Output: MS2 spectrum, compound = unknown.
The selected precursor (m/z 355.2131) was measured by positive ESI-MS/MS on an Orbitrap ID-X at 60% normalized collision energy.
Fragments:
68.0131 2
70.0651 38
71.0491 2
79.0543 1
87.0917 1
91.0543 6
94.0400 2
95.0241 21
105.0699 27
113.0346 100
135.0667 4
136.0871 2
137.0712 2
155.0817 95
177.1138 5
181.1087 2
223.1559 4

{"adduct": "[M+H]+", "neutral_mass": "354.2056", "precursor_ion": "C20H27N4O2+", "fragments": "155.0817 C7H11N2O2+, 105.0699 C8H9+, 70.0651 C4H8N+", "diagnostic_ions": "91.0543 = benzyl/tropylium; 70.0651 = pyrrolinium (proline/pyrrolidine immonium)", "formula": "C20H26N4O2", "rdbe": "10", "groups": "amide, benzene ring, pyrrolidine, imidazole", "smiles": "CC(C)n1cnc(C(=O)NC2CCN(C(=O)CCc3ccccc3)C2)c1"}
